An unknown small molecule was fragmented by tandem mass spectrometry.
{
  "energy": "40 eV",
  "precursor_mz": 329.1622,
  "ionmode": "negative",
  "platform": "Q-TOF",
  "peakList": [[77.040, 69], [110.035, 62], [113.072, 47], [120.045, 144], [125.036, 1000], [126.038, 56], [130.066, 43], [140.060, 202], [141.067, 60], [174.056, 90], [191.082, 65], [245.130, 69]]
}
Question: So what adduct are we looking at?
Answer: [M-H]-
Question: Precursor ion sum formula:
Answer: C17H21N4O3-
Question: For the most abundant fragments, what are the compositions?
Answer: 245.130 C14H17N2O2-, 174.056 C10H8NO2-, 125.036 C5H5N2O2-, 120.045 C7H6NO-, 77.040 C6H5-
Question: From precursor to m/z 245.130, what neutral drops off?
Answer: C3H4N2O
Question: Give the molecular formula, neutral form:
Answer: C17H22N4O3
Question: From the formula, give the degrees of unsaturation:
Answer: 9
Question: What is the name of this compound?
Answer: N-[2-methyl-1-(3-methyl-1,2,4-oxadiazol-5-yl)propyl]-2-(phenylformamido)propanamide
Question: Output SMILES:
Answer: Cc1noc(C(NC(=O)C(C)NC(=O)c2ccccc2)C(C)C)n1
